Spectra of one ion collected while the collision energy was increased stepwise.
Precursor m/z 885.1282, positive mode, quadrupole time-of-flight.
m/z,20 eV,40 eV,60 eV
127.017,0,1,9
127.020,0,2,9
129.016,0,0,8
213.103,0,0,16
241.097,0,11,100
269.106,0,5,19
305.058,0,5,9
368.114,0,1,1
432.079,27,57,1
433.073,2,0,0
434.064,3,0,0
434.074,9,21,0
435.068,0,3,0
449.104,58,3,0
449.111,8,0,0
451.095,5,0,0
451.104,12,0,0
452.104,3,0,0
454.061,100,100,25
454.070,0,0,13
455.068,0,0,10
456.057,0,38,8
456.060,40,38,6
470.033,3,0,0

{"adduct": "[2M+Na]+", "fragments": "241.097 C14H13N2O2+, 213.103 C13H13N2O+", "formula": "C20H18ClN3O4S", "smiles": "N(C(=O)c1cc(C2CC2)on1)c1ccc(C)c(S(=O)(=O)Nc2ccccc2Cl)c1", "name": "N-{3-[(2-chlorophenyl)sulfamoyl]-4-methylphenyl}-5-cyclopropyl-1,2-oxazole-3-carboxamide"}
